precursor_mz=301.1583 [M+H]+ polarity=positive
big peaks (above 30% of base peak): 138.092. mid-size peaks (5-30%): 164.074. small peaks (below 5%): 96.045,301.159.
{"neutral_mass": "300.1508", "formula": "C14H24N2O3S", "smiles": "CCCc1nc(C)c(CN2CCC(CS(C)(=O)=O)C2)o1", "instrument": "Bruker timsTOF Pro 2", "collision_energy": "20 eV", "ccs": "172.4"}
